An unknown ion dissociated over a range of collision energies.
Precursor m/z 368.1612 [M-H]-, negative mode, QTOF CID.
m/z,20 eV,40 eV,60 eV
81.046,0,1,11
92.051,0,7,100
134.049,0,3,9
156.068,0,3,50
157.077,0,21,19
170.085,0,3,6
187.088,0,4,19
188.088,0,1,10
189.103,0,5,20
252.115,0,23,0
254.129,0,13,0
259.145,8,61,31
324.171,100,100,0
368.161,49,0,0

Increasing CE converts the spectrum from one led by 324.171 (C19H22N3O2-) to one led by 92.051 (C6H6N-).
fragments	324.171 C19H22N3O2-; 252.115 C15H14N3O-; 157.077 C10H9N2-; 92.051 C6H6N-; 81.046 C4H5N2-
formula	C20H23N3O4
smiles	C1(C)(C)C(NC(=O)c2ccc(-n3ncc(C(=O)O)c3C)cc2)C2CCOC21
